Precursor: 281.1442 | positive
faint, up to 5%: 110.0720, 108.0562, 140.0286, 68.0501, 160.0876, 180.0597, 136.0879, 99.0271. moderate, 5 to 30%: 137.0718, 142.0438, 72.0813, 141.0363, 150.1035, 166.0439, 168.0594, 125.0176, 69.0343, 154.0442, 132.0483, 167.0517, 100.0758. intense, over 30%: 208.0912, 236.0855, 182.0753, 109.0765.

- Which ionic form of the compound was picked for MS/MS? [M+H]+
- Identify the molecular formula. C13H20N4OS
- Fragment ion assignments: 236.0855 C11H14N3OS+, 208.0912 C10H14N3S+, 182.0753 C8H12N3S+
- Detected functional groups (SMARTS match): amide, thioether
- Deduced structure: CCNC(=O)C(C)Sc1nnc(C2CC2)n1C1CC1
- Instrument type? Bruker timsTOF Pro 2
- Collision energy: 40 eV
